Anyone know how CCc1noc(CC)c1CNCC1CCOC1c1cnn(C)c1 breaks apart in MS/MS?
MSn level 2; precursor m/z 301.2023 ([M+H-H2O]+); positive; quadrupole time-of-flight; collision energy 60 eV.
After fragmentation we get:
strong (>30%): 94.0657 95.0609
medium (5-30%): 97.0767 137.1079 149.1082 70.0654 78.0340 93.0576
